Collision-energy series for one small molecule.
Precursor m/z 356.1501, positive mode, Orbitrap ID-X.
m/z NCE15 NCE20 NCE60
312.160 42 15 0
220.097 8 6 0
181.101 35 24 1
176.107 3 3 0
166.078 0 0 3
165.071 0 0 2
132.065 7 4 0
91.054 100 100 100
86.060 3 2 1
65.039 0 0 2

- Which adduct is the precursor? [M+H]+
- Fragmentation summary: 312.160 C19H22NO3+; 91.054 C7H7+
- Neutral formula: C20H21NO5
- SMILES: O=C(OCc1ccccc1)C1CC(O)CN1C(=O)OCc1ccccc1
